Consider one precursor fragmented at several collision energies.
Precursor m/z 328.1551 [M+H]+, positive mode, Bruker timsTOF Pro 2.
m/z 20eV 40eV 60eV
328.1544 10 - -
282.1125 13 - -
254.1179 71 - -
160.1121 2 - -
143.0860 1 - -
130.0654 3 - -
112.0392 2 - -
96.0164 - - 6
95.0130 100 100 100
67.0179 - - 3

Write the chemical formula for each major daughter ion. 282.1125 C17H16NO3+, 254.1179 C16H16NO2+, 95.0130 C5H3O2+. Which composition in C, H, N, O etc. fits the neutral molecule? C19H21NO4. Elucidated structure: CCOC(=O)C(Cc1ccccc1)N(C(=O)c1ccoc1)C1CC1.
